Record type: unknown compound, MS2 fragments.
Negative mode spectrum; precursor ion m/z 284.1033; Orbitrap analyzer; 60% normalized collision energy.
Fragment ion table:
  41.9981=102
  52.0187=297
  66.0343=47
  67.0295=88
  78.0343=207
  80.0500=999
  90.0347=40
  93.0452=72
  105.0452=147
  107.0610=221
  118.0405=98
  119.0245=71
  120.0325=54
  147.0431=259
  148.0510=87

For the [M-H]- case the neutral comes to 284.1033 + 1.0073 = 285.1106 Da.
5 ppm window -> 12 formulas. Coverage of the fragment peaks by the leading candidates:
C10H16ClN7O +0.3 ppm, 100%
C9H16N7O2P +0.9 ppm, 100%
C15H15N3O3 -2.7 ppm, 100%
Tied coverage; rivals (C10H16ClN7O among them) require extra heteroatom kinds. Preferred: C15H15N3O3, -2.7 ppm, RDBE 10.
With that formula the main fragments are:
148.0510 C7H6N3O-, loss of C8H8O2
147.0431 C7H5N3O-, loss of C8H9O2
120.0325 C6H4N2O-, loss of C9H10NO2
119.0245 C6H3N2O-, loss of C9H11NO2
118.0405 C6H4N3-, loss of C9H10O3
66.0343 C4H4N-, loss of C11H10N2O3
52.0187 C3H2N-, loss of C12H12N2O3
41.9981 CNO-, loss of C14H14N2O2; cyanate
Identified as O=C(O)CCN(Cc1ccccc1)C(=O)c1ccnnc1 (molecular formula C15H15N3O3).
Exact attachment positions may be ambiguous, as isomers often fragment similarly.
